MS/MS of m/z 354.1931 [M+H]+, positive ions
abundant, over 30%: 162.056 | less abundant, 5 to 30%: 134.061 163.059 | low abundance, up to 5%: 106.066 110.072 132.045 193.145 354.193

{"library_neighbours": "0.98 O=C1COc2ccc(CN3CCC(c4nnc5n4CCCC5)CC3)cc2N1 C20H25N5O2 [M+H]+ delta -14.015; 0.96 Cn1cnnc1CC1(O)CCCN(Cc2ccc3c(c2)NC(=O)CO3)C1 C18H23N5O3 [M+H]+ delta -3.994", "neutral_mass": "353.1852", "formula": "C19H23N5O2", "smiles": "O=C1COc2ccc(CN3CCC(c4nnc5n4CCC5)CC3)cc2N1", "instrument": "Bruker timsTOF Pro 2", "collision_energy": "40 eV", "ccs": "187.2"}
